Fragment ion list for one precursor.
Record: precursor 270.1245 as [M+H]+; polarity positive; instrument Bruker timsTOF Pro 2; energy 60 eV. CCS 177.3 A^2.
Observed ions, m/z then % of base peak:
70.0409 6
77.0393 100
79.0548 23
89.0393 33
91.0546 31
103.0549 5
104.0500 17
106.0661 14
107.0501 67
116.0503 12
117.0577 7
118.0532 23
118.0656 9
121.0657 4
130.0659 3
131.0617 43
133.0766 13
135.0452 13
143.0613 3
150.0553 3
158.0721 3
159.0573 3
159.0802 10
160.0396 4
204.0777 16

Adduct [M+H]+ -> M = 270.1245 - 1.0073 = 269.1172 Da
18 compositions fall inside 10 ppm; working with C15H15N3O2 (+3.0 ppm; RDBE 10).
Subformula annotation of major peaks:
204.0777 C10H10N3O2+, loss of C5H6
159.0802 C11H11O+, loss of C4H5N3O
135.0452 C8H7O2+, loss of C7H9N3
107.0501 C7H7O+, loss of C8H9N3O
103.0549 C8H7+, loss of C7H9N3O2
91.0546 C7H7+, loss of C8H9N3O2
89.0393 C7H5+, loss of C8H11N3O2
77.0393 C6H5+, loss of C9H11N3O2; phenyl
70.0409 C2H4N3+, loss of C13H12O2
Give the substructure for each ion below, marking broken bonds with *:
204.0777 *OC(=O)c1ccc(-n2cncn2)c(C)c1
135.0452 *OC(=O)c1ccc(*)c(C)c1
91.0546 *c1ccc(*)c(C)c1
89.0393 *c1ccc(*)c(C)c1
It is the C15H15N3O2 compound drawn as CC#CCCOC(=O)c1ccc(-n2cncn2)c(C)c1.
